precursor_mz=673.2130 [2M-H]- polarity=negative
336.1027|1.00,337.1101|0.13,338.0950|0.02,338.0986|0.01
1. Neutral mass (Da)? 337.1096
2. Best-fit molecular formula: C15H19N3O4S
3. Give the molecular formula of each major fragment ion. 336.1027 C15H18N3O4S-
4. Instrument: Bruker timsTOF Pro 2
5. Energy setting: 20 eV
6. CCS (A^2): 240.7
